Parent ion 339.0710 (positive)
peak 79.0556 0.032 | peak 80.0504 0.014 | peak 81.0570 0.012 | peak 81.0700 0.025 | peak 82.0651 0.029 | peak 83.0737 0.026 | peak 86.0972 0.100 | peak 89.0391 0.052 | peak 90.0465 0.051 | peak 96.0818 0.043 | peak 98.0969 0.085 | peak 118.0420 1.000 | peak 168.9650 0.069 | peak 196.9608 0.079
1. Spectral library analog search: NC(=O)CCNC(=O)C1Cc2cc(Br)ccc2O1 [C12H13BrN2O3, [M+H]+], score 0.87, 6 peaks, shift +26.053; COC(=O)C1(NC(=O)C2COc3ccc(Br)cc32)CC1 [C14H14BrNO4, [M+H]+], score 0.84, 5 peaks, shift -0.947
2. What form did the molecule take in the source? [M+H]+
3. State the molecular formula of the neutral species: C15H19BrN2O2
4. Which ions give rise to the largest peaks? 196.9608 C8H6BrO+, 168.9650 C7H6Br+, 118.0420 C8H6O+, 98.0969 C6H12N+, 96.0818 C6H10N+, 90.0465 C7H6+, 89.0391 C7H5+, 86.0972 C5H12N+
5. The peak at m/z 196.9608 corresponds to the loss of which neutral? C7H14N2O
6. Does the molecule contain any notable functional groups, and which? amide, secondary amine, benzene ring, pyrrolidine, aryl bromide
7. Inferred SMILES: CC1(C)NCCC1NC(=O)C1COc2ccc(Br)cc21
8. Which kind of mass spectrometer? Bruker timsTOF Pro 2
9. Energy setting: 60 eV
10. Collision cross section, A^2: 171.1
